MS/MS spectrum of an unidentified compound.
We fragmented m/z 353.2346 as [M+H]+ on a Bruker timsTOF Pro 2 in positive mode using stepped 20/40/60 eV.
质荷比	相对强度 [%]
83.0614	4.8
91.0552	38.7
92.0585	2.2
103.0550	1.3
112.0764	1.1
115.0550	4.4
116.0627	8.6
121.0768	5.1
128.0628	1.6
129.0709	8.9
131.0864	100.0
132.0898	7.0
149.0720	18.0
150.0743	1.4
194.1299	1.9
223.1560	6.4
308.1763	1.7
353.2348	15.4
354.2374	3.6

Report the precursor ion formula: C21H29N4O+
What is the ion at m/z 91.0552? C7H7+
From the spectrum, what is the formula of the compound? C21H28N4O
Notes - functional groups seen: lactam, secondary amine, benzene ring, imidazole
Report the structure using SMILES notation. CCN1C(=O)CC(CNCC(C)=Cc2ccccc2)C1c1nccn1C
